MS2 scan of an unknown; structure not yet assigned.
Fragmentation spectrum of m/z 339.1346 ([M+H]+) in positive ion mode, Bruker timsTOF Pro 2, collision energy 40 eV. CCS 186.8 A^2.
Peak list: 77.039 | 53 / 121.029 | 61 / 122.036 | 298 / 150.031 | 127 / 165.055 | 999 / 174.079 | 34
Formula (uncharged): C19H18N2O4. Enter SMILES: COc1cccc(C(=O)Nc2cccc(-c3ncc(C)o3)c2)c1OC.
